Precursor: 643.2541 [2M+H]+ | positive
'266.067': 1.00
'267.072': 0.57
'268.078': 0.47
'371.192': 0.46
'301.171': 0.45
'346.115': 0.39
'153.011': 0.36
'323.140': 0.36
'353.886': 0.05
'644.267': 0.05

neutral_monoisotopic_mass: 321.1244. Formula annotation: C16H20ClN3O2. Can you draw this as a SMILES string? Cc1nnc(CN(C(=O)c2cccc(Cl)c2C)C(C)(C)C)o1. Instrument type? Bruker timsTOF Pro 2. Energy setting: 40 eV. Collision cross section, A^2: 239.6.
